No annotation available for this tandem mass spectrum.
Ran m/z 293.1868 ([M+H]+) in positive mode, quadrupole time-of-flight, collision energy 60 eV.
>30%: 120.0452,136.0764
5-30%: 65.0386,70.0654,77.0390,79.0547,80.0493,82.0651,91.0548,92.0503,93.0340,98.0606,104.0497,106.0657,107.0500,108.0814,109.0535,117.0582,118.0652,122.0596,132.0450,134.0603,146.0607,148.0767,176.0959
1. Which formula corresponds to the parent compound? C16H24N2O3
2. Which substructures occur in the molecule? amide, methoxy, aniline nitrogen, benzene ring, piperazine
3. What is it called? 2-methoxy-1-{4-[2-(propan-2-yloxy)phenyl]piperazin-1-yl}ethan-1-one
4. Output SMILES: COCC(=O)N1CCN(c2ccccc2OC(C)C)CC1
